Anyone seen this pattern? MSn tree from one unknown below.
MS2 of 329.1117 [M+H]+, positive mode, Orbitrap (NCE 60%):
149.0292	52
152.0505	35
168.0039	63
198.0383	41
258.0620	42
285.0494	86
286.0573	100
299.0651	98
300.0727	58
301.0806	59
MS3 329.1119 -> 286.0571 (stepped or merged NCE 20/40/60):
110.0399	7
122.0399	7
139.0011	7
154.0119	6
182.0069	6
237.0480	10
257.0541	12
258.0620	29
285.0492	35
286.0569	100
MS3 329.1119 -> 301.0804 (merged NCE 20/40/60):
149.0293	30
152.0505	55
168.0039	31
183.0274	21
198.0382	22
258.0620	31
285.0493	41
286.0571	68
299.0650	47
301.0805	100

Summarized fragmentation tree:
C18H18FN2OS+ -(C3H7)-> C15H11FN2OS+
C18H18FN2OS+ -(C2H4)-> C16H14FN2OS+
{"formula": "C18H17FN2OS", "smiles": "CCn1c(-c2ccc(OC)c(F)c2)csc1=Nc1ccccc1"}
